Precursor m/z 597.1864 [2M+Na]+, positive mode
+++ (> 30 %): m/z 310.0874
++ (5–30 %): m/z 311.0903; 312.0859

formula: C16H17NO2S
precursor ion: C32H34N2NaO4S2+
instrument: Bruker timsTOF Pro 2
collision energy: 20/40/60 eV combined
ccs: 253.2
